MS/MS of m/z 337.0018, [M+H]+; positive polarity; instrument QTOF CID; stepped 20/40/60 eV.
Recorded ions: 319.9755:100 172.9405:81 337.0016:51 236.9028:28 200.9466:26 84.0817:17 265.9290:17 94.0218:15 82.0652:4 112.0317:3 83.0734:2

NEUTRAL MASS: 335.9943
FORMULA: C11H14BrFN2O2S
FRAGMENTS: 319.9755 C11H12BrFNO2S+, 265.9290 C7H6BrFNO2S+, 236.9028 C6H3BrFO2S+, 172.9405 C6H3BrF+, 84.0817 C5H10N+
SMILES: NCC1CCCN1S(=O)(=O)c1cc(F)ccc1Br
